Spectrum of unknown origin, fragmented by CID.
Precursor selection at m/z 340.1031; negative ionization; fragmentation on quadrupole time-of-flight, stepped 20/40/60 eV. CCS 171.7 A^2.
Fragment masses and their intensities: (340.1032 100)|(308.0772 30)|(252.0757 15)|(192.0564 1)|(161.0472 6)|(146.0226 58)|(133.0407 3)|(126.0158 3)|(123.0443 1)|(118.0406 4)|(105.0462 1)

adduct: [M-H]-
neutral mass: 341.1100
precursor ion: C14H13F3N5O2-
fragments: 308.0772 C13H9F3N5O-, 161.0472 C7H5N4O-, 146.0226 C6H3F3N-, 133.0407 C7H5N2O-, 118.0406 C6H4N3-
neutral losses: CH4O (methanol) to 308.0772
formula: C14H14F3N5O2
rdbe: 9
groups: amide; methoxy; pyridine; pyrrolidine; trifluoromethyl
smiles: COC1CN(C(=O)c2ccncc2C(F)(F)F)CC1c1c[nH]nn1
name: 4-[(3S,4S)-3-methoxy-4-(1H-1,2,3-triazol-4-yl)pyrrolidine-1-carbonyl]-3-(trifluoromethyl)pyridine
